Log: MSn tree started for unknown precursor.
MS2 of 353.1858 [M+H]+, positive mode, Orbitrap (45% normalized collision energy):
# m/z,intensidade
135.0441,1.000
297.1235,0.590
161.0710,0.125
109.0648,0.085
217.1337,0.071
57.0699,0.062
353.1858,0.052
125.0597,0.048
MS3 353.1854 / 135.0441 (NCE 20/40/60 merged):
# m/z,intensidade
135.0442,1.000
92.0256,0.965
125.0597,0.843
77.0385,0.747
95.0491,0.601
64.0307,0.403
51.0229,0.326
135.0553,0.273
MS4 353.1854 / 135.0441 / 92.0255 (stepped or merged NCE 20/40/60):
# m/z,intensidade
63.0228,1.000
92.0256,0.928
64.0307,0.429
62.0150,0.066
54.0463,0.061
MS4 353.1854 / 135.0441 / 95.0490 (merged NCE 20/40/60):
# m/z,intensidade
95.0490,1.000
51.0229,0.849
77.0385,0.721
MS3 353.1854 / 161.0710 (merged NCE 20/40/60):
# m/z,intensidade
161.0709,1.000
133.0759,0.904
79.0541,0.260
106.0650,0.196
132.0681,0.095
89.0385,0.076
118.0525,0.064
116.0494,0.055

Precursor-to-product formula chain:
C21H25N2O3+, minus C13H18N2O gives C8H7O2+, minus C2H3O gives C6H4O+
C21H25N2O3+, minus C13H18N2O gives C8H7O2+, minus C2O gives C6H7O+
C21H25N2O3+, minus C12H16O2 gives C9H9N2O+
- Top-ranked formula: C21H24N2O3
- Molecular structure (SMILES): COc1cccc(C(=O)Nc2ccc3c(c2)CCC(=O)N3CC(C)C)c1
